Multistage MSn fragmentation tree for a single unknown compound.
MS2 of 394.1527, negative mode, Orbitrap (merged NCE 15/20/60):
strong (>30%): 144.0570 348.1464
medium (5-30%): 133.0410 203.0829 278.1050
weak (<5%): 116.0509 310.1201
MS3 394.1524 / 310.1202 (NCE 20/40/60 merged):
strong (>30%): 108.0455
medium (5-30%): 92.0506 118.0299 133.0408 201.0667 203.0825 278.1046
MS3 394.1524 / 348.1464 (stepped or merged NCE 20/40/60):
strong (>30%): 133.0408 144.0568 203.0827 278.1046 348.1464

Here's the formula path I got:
C20H20N5O4-, minus CH2O2 gives C19H18N5O2-
{"adduct": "[M+HCOO]-", "formula": "C19H19N5O2", "smiles": "CC(C)C(=O)Nc1cccc(NC(=O)c2cccc(-c3ncn[nH]3)c2)c1"}
